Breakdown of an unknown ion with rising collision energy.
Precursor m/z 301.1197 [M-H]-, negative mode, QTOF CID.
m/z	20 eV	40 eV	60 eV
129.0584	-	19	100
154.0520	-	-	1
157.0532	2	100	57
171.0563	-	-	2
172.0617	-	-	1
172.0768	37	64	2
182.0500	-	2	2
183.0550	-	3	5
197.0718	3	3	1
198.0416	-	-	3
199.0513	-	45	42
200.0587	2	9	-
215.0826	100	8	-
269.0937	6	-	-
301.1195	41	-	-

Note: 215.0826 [C12H11N2O2-] is the top peak at low CE, replaced by 129.0584 [C9H7N-] once the energy is high.
- MolecularFormula: C16H18N2O4
- Structure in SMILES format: COC(=O)CCNC(=O)c1c[nH]cc1-c1cccc(OC)c1
- Common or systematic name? methyl 3-{[4-(3-methoxyphenyl)-1H-pyrrol-3-yl]formamido}propanoate
